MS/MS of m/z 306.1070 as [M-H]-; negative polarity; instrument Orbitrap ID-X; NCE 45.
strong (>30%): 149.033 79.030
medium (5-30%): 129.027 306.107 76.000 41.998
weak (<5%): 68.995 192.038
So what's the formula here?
C12H16F3N3O3
Note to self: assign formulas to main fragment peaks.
192.038 C9H4F2N3-, 149.033 C5H4F3N2-, 129.027 C5H3F2N2-, 79.030 C4H3N2-, 68.995 CF3-, 41.998 CNO-
Which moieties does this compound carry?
amide; alcohol; pyrazole; trifluoromethyl
Any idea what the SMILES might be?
Cc1c(C(=O)NC2(CCO)CCOC2)n[nH]c1C(F)(F)F
